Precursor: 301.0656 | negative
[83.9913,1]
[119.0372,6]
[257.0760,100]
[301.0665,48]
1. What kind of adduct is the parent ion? [M-H]-
2. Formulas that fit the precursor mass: C8H14N8OS2 (-1.1 ppm), C15H14N2O3S (+1.2 ppm), C17H15ClO3 (+6.3 ppm); 60 CHNOPSFCl formulas within 10 ppm
3. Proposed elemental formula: C15H14N2O3S
4. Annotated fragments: 257.0760 C14H13N2OS-, 119.0372 C7H5NO-
5. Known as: 3-{[cyclopropyl(1,3-thiazol-2-yl)methyl]carbamoyl}benzoic acid
6. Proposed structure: O=C(O)c1cccc(C(=O)NC(c2nccs2)C2CC2)c1
7. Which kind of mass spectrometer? Bruker timsTOF Pro 2
8. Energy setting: 20/40 eV combined
9. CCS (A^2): 180.1
